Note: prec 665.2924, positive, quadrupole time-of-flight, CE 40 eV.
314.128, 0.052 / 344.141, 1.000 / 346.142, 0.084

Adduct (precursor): [2M+Na]+. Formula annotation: C16H23N3O2S. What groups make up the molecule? urea; piperidine; thiazole. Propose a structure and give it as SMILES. Cc1cnc(C(NC(=O)N2CCC3(CCO3)CC2)C2CC2)s1. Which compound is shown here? N-[cyclopropyl(5-methyl-1,3-thiazol-2-yl)methyl]-1-oxa-7-azaspiro[3.5]nonane-7-carboxamide.
